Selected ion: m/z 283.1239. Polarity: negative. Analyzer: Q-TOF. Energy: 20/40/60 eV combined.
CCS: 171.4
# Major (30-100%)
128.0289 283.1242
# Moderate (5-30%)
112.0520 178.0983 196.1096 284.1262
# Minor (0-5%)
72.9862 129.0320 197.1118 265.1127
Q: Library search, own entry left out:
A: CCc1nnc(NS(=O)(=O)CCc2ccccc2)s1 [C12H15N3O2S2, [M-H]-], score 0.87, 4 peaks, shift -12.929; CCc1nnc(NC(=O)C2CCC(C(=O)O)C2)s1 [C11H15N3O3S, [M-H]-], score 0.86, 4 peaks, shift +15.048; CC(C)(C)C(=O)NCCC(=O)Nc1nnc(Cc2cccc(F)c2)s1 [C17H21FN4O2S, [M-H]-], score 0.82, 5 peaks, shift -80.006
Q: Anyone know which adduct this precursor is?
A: [M-H]-
Q: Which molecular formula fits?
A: C12H20N4O2S
Q: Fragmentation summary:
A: 128.0289 C4H6N3S-
Q: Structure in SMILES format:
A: CCc1nnc(NC(=O)N(C)CC2(O)CCCC2)s1
